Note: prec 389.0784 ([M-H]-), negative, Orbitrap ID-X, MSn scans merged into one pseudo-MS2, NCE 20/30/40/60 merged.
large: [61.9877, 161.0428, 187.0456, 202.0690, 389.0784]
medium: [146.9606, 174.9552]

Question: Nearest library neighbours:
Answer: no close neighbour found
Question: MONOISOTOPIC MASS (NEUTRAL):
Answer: 390.0872
Question: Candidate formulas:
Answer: C9H21Cl2N8O3P (+1.4 ppm), C10H20Cl2F4N4O3 (+2.1 ppm), C13H18N4O8S (+2.9 ppm), C19H19FN2O2S2 (-3.9 ppm); 98 CHNOPSFCl formulas within 5 ppm
Question: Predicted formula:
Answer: C19H19FN2O2S2
Question: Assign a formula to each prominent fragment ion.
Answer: 202.0690 C12H12NS-; 187.0456 C11H9NS-
Question: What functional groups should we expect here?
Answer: sulfonamide; benzene ring; thiazole; aryl fluoride
Question: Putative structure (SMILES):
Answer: Cc1cccc(-c2nc(C)c(CCNS(=O)(=O)c3ccccc3F)s2)c1
